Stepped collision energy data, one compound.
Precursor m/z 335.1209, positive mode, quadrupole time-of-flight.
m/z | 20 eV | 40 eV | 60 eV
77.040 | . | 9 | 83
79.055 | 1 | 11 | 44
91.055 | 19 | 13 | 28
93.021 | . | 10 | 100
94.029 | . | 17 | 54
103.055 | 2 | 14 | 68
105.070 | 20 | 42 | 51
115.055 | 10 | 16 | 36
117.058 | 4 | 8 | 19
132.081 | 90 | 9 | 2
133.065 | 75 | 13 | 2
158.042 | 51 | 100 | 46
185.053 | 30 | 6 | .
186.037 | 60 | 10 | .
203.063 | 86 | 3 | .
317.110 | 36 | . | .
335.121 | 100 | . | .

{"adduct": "[M+H]+", "fragments": "317.110 C17H15F2N2O2+, 203.063 C8H9F2N2O2+, 186.037 C8H6F2NO2+, 185.053 C8H7F2N2O+, 158.042 C7H6F2NO+, 133.065 C9H9O+, 105.070 C8H9+, 94.029 C5H4NO+", "formula": "C17H16F2N2O3", "smiles": "c1ccccc1C1(NC(=O)c2cccc(OCC(F)F)n2)COC1", "name": "6-(2,2-difluoroethoxy)-N-(3-phenyloxetan-3-yl)pyridine-2-carboxamide"}
